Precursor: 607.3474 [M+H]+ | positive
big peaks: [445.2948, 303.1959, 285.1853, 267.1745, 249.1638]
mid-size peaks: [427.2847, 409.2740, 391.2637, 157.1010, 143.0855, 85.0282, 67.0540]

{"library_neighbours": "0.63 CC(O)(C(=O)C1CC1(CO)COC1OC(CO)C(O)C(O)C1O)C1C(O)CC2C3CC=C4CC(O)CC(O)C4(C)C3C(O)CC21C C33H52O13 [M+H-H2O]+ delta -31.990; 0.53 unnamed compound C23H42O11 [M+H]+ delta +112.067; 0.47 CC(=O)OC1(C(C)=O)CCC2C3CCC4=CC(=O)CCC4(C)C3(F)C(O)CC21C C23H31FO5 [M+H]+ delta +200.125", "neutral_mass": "606.3404", "candidate_formulas": "C33H50O10 (-0.5 ppm), C23H56ClN8O2PS2 (+1.2 ppm), C34H52Cl2F4 (+3.1 ppm), C26H55O13P (+3.5 ppm); 181 CHNOPSFCl formulas within 5 ppm", "formula": "C33H50O10", "class": "Lipids and lipid-like molecules > Steroids and steroid derivatives > Steroidal glycosides", "np_class": "Terpenoids / Steroids / Ergostane steroids", "smiles": "C=C(CCC1=C(C)C2C(CC3C4CC=C5CC(O)CC(O)C5(C)C4C(O)CC32C)O1)COC1OC(CO)C(O)C(O)C1O", "name": "(1beta,3beta,9xi,11alpha,14xi)-1,3,11-Trihydroxyfurosta-5,20(22),25-trien-27-yl beta-D-glucopyranoside", "reported_from": "Helleborus orientalis", "instrument": "Orbitrap ID-X", "collision_energy": "NCE 20/30/60 merged"}
